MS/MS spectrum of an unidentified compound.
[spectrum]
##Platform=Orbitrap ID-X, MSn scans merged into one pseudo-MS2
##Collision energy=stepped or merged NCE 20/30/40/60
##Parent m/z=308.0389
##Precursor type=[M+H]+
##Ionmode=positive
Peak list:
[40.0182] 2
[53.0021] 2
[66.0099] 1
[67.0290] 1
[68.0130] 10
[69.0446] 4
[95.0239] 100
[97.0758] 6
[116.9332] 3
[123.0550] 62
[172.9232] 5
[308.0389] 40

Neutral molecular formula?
C13H14BrN3O
Identify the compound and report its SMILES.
CCn1cc(C(=O)Nc2ccc(Br)c(C)c2)cn1
